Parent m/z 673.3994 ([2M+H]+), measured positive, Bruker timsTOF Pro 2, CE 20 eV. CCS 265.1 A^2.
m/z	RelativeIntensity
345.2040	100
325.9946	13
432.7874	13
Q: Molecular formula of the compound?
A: C20H24N4O
Q: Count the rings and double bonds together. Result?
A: 11
